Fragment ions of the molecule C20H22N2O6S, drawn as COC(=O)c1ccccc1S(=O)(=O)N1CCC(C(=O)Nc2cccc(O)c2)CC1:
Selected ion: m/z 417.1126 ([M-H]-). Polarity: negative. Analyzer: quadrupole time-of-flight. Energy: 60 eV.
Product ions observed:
92.0510	12	C6H6N-
107.0377	8	C6H5NO-
108.0457	9	C6H6NO-
122.0614	3	C7H8NO-
134.0255	7	C7H4NO2-
156.0122	12	C6H6NO2S-
181.9921	100	C7H4NO3S-
